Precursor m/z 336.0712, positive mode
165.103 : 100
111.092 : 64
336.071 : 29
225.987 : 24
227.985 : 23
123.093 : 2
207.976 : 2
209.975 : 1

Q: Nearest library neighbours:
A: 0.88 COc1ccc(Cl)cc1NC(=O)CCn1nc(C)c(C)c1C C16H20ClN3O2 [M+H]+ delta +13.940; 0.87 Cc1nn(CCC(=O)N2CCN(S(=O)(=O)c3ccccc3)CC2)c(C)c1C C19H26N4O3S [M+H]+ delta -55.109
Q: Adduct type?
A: [M+H]+
Q: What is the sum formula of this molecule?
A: C15H18BrN3O
Q: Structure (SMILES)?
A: Cc1nn(CCC(=O)Nc2ccc(Br)cc2)c(C)c1C
Q: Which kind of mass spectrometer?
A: Bruker timsTOF Pro 2
Q: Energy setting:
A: 20 eV
Q: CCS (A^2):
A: 176.3
